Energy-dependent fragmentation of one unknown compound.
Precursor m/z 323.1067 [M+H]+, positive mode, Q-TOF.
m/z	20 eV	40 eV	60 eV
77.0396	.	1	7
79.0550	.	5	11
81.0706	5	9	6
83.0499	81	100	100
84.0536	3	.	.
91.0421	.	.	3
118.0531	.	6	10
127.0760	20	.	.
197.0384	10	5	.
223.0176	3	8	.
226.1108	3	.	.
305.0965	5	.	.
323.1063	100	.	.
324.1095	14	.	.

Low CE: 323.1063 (C15H19N2O4S+) most intense. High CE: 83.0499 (C5H7O+) most intense.
Q: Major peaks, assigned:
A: 197.0384 C8H9N2O2S+, 118.0531 C7H6N2+, 83.0499 C5H7O+, 79.0550 C6H7+
Q: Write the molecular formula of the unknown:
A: C15H18N2O4S
Q: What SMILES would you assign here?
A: c1cc(-c2noc(CC3CCOCC3)n2)ccc1S(C)(=O)=O
